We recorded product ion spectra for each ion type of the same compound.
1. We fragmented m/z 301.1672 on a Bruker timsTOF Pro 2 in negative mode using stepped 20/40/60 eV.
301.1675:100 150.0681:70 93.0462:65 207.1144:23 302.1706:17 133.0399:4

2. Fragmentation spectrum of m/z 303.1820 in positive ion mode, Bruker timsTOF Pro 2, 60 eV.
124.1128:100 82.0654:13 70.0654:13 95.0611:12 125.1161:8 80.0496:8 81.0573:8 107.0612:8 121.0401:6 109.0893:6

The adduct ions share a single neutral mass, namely 302.1745 from 301.1672 as [M-H]-, 302.1747 from 303.1820 as [M+H]+.
FORMULA	C16H22N4O2
FRAGMENTS	from the [M-H]- precursor, 207.1144 C11H15N2O2-, 150.0681 C7H8N3O-, 133.0399 C7H5N2O-, 93.0462 C5H5N2-
SMILES	C1CCCN1C(C(=O)NCC(=O)Nc1cccnc1)C1CC1
NAME	2-cyclopropyl-N-{[(pyridin-3-yl)carbamoyl]methyl}-2-(pyrrolidin-1-yl)acetamide
